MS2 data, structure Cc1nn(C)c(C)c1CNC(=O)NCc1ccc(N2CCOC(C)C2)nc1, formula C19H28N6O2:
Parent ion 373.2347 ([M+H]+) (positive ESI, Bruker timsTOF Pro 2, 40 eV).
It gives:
low abundance (≤ 5 %): 315.194 [C16H23N6O+] 251.151 [C12H19N4O2+] 208.143 192.115 [C10H14N3O+] 190.097 [C10H12N3O+] 179.119 [C10H15N2O+] 150.103 [C8H12N3+] 147.087 133.038 120.082 114.129 99.069. less abundant (5–30 %): 216.113 [C12H14N3O+] 166.098 [C8H12N3O+] 111.093 [C6H11N2+]. abundant (> 30 %): 234.125 [C12H16N3O2+] 191.119 [C11H15N2O+] 176.082 [C9H10N3O+] 123.093 [C7H11N2+].
